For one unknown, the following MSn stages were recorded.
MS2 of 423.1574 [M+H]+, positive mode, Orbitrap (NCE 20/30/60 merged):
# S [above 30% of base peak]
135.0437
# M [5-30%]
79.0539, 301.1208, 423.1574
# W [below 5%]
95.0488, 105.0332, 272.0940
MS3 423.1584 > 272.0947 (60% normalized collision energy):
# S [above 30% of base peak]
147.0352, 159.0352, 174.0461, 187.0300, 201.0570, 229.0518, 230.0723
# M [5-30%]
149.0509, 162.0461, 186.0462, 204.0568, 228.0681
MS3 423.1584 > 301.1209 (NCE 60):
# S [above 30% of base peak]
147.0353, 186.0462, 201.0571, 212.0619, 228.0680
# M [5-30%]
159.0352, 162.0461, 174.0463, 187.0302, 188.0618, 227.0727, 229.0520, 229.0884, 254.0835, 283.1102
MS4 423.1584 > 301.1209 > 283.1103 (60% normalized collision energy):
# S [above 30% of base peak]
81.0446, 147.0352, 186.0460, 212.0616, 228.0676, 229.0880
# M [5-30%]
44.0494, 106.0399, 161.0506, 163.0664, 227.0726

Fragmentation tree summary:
C21H20FN6O3+ -(C8H9NO2)-> C13H11FN5O+
C21H20FN6O3+ -(C7H6O2)-> C14H14FN6O+ -(H2O)-> C14H12FN6+
Molecular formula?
C21H19FN6O3
Which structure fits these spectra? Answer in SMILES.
OCCNc1nc(NCc2ccc3c(c2)OCO3)nc2c1cnn2-c1ccc(F)cc1
